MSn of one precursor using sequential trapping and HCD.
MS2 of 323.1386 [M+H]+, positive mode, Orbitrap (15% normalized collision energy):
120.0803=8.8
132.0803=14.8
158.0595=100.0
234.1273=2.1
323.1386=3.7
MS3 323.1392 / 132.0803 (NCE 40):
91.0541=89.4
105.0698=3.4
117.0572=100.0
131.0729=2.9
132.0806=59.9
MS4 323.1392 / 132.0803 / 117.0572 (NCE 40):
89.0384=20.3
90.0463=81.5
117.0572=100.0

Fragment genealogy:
C19H19N2O3+, minus C10H9NO3 gives C9H10N+, minus CH3 gives C8H7N+
What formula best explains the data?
C19H18N2O3
Which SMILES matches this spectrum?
Cn1c(C(=O)NC(Cc2ccccc2)C(=O)O)cc2ccccc21
Compound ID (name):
EiM08-36801
